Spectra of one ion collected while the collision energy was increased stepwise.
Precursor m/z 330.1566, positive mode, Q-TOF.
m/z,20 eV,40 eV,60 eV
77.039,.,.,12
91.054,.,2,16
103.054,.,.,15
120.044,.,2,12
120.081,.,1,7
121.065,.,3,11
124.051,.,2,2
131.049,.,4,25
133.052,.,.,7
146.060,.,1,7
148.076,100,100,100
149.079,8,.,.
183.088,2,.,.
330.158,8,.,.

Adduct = [M+H]+
Fragments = 148.076 C9H10NO+, 131.049 C9H7O+, 121.065 C8H9O+, 120.044 C7H6NO+, 103.054 C8H7+, 91.054 C7H7+, 77.039 C6H5+
Formula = C16H19N5O3
Smiles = O=C(Cn1cc(NC(=O)C2NCCOc3ccccc32)cn1)NC
